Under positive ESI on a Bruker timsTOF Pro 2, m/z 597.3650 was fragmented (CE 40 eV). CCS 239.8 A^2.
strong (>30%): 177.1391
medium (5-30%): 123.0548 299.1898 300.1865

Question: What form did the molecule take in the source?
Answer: [2M+H]+
Question: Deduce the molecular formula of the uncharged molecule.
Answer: C17H22N4O
Question: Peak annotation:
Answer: 177.1391 C11H17N2+, 123.0548 C6H7N2O+
Question: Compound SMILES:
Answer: C1C(C(C)C)Nc2ccccc2N1C(=O)Cc1cnn(C)c1
